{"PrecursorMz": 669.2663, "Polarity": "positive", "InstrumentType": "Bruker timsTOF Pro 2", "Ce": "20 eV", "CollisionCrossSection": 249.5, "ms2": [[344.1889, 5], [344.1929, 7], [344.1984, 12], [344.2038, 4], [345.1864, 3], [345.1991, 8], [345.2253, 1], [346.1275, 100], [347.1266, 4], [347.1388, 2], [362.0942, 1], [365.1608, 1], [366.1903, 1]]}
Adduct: [2M+Na]+
Formula: C17H17N5O2
Fragments: 346.1275 C17H17N5NaO2+
Rdbe: 12
